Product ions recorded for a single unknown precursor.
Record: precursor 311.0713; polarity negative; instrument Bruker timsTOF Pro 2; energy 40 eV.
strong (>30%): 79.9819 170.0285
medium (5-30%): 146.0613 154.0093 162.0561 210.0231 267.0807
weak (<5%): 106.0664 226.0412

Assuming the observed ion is [M-H]-, M is 311.0713 + 1.0073 = 312.0786 Da.
Even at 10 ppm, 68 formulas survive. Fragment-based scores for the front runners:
C13H14ClFN4O2 -1.1 ppm, 96%
C13H16N2O5S +1.9 ppm, 100%
C15H13N4O2P +3.1 ppm, 96%
C8H17ClN6O3S +4.6 ppm, 99%
Note: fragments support C13H16N2O5S best. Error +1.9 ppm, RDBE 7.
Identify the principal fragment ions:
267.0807 C12H15N2O3S-, loss of carbon dioxide (CO2)
210.0231 C9H8NO3S-, loss of C4H7NO2
170.0285 C7H8NO2S-, loss of C6H7NO3
154.0093 C7H6O2S-, loss of C6H9N2O3
146.0613 C9H8NO-, loss of C4H7NO4S
79.9819 H2NO2S-, loss of C13H13NO3
All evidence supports C13H16N2O5S with the connectivity Cc1cc(C(=O)N2CCC(C(=O)O)C2)ccc1S(N)(=O)=O.
